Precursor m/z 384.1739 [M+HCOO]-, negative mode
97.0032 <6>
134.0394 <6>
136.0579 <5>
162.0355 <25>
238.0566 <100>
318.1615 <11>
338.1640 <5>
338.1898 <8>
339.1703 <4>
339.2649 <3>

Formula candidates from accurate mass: C17H23F2N3O2 (-0.4 ppm), C12H21N9O3 (-3.1 ppm), C23H21N3 (+6.3 ppm); 31 CHNOPSFCl formulas within 10 ppm. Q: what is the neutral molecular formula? C17H23F2N3O2. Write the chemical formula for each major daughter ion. 318.1615 C17H21FN3O2-; 238.0566 C11H8F2N2O2-; 162.0355 C9H5FNO-; 134.0394 C8H5FN-; 97.0032 C3HN2O2-. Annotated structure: CCCN1CCCN(C(=O)NCc2ccc(C(F)F)cc2)CC1=O. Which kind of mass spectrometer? Bruker timsTOF Pro 2. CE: 40 eV. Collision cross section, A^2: 190.0.
